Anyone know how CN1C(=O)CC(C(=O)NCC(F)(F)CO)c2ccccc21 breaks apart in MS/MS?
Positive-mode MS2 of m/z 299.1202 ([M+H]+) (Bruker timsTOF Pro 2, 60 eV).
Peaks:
peaks = [(91.0549, 26), (105.0710, 11), (115.0549, 25), (117.0580, 100, "C5H8FNO+"), (130.0659, 19, "C6H9FNO+"), (132.0815, 83, "C6H11FNO+"), (145.0527, 33, "C9H7NO+"), (160.0765, 56)]
Ion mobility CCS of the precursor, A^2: 160.9
